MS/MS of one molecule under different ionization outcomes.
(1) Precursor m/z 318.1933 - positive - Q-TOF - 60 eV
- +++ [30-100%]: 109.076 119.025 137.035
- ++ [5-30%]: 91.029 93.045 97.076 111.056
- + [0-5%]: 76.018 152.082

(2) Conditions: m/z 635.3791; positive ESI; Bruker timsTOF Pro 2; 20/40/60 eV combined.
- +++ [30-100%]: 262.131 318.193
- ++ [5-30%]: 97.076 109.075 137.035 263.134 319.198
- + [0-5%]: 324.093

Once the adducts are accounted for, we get 317.1860 from 318.1933 as [M+H]+; 317.1859 from 635.3791 as [2M+H]+.
{"formula": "C16H23N5O2", "fragments": "from the [2M+H]+ precursor, 318.193 C16H24N5O2+, 262.131 C12H16N5O2+, 137.035 C6H5N2O2+, 109.075 C6H9N2+, 97.076 C5H9N2+", "smiles": "Cc1c(CNC(=O)Nc2ccc(OCC(C)C)nc2)cnn1C"}
